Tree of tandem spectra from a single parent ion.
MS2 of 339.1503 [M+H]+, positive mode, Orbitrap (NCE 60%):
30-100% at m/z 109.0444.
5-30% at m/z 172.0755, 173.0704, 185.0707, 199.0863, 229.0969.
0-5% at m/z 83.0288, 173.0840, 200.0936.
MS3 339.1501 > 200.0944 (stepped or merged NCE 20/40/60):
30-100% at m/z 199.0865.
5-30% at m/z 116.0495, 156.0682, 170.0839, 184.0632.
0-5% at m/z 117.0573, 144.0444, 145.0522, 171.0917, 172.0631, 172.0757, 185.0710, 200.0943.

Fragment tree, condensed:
C20H20FN2O2+ -(C8H8FO)-> C12H12N2O+
Give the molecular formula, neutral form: C20H19FN2O2
Compound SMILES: Fc1ccc(COc2cccc3ccc(N4CCOCC4)nc23)cc1
